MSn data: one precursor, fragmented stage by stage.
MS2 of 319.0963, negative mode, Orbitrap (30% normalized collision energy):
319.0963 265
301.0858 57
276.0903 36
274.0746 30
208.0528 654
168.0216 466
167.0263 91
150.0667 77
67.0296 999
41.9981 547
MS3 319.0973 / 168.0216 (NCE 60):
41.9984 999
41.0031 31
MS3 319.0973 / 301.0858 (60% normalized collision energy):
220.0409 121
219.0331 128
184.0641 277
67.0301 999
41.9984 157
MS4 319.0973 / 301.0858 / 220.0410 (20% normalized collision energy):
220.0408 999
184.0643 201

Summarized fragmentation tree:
C15H16ClN4O2-, minus C7H9N3O gives C8H7ClNO-
C15H16ClN4O2-, minus H2O gives C15H14ClN4O-, minus C4H5N2 gives C11H9ClN2O-
1. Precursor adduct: [M-H]-
2. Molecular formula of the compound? C15H17ClN4O2
3. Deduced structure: Cc1cc(C(=O)NC(C)(Cn2cccn2)C(N)=O)ccc1Cl
